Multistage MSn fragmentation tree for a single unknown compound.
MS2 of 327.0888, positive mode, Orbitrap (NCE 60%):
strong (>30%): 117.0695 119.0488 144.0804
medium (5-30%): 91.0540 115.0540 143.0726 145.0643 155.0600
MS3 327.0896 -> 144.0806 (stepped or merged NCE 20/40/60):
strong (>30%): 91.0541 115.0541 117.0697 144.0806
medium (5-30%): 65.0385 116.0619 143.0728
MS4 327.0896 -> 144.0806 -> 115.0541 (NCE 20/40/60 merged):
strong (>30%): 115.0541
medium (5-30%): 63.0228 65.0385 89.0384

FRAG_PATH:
C18H16ClN2O2+ -(C8H6ClNO2)-> C10H10N+ -(CH3N)-> C9H7+
So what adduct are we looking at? [M+H]+. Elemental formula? C18H15ClN2O2. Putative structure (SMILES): Cc1ccc(-c2cc(CC(=O)Nc3ccc(Cl)cc3)no2)cc1.
